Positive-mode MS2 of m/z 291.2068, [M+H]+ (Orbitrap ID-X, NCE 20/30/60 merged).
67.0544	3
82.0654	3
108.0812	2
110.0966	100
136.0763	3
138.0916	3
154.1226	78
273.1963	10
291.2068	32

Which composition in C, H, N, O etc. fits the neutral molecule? C17H26N2O2
Which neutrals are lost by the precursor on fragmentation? H2O (water) to 273.1963
SMILES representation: c1cc(CC)cc(NC(=O)CC(C)C2CCCNC2)c1O
